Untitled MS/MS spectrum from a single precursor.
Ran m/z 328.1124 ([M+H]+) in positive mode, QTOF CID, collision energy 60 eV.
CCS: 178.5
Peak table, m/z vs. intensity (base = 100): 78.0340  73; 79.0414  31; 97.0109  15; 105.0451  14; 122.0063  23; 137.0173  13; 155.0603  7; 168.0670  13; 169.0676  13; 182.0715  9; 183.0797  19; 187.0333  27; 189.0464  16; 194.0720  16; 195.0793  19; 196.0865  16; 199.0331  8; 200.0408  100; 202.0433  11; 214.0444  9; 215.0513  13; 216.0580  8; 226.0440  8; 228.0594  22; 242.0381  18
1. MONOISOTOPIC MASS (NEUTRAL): 327.1041
2. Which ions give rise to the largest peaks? 242.0381 C12H8N3OS+; 228.0594 C12H10N3S+; 200.0408 C11H8N2S+; 79.0414 C5H5N+; 78.0340 C5H4N+
3. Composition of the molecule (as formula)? C17H17N3O2S
4. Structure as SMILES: c1cccc2nc(-c3cccs3)c(NC(=O)COCC3CC3)n12
5. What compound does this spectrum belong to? 2-(cyclopropylmethoxy)-N-[2-(thiophen-2-yl)imidazo[1,2-a]pyridin-3-yl]acetamide
